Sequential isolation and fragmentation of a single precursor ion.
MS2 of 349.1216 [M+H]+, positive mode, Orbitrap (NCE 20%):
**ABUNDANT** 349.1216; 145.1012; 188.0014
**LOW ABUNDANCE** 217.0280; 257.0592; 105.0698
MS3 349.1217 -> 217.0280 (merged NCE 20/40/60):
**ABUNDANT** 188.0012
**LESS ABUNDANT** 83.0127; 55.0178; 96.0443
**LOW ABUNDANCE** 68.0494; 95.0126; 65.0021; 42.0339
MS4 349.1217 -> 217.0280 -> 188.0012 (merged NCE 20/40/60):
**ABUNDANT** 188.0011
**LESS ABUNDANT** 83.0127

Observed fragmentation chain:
C17H21N2O4S+ -(C10H12)-> C7H9N2O4S+ -(CH3N)-> C6H6NO4S+
{"formula": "C17H20N2O4S", "name": "N-methyl-4-[3-(2-methylphenyl)pyrrolidine-1-carbonyl]furan-2-sulfonamide", "smiles": "c1cccc(C2CCN(C(=O)c3coc(S(=O)(=O)NC)c3)C2)c1C"}
